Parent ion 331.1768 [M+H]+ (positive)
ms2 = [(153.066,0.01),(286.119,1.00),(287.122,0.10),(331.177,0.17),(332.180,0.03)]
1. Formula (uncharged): C17H22N4O3
2. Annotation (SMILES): COCCn1cc(C(=O)Nc2cc(C(=O)N(C)C)ccc2C)cn1
3. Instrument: Bruker timsTOF Pro 2
4. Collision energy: 20 eV
5. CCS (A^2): 185.3
